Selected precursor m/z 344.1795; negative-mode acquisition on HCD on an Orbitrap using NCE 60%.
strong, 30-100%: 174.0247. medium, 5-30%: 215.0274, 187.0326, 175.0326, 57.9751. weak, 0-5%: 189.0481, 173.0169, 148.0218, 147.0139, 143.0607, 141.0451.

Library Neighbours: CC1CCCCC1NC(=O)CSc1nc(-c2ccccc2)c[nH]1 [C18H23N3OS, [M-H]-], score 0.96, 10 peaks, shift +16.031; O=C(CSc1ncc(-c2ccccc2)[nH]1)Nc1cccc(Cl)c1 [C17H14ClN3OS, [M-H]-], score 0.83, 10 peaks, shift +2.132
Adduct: [M-H]-
Neutral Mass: 345.1875
Candidate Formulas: C11H23N9O4 (-1.5 ppm), C14H27F4N3S (+1.7 ppm), C19H27N3OS (-2.0 ppm); 19 CHNOPSFCl formulas within 5 ppm
Formula: C19H27N3OS
Smiles: C(=O)(CSc1ncc(-c2ccccc2)[nH]1)NC(C)(C)CC(C)(C)C
